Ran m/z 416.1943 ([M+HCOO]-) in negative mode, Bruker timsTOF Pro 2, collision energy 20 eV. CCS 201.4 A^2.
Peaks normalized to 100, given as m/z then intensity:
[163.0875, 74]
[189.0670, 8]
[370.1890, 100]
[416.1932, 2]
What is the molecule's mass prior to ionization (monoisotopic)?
371.1957
Which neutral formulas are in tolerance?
C19H25N5O3 (+1.0 ppm), C15H30FNO8 (+1.5 ppm), C14H25F4N5O2 (+4.5 ppm), C19H28ClF2N3 (+5.7 ppm); 50 CHNOPSFCl formulas within 10 ppm
Which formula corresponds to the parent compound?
C19H25N5O3
Fragment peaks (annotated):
370.1890 C19H24N5O3-, 189.0670 C10H9N2O2-, 163.0875 C9H11N2O-
Functional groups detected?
amide, urea, benzene ring, pyrazole
Structural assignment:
Cn1nccc1C1CC(NC(=O)NCC(=O)NCc2ccccc2)CCO1
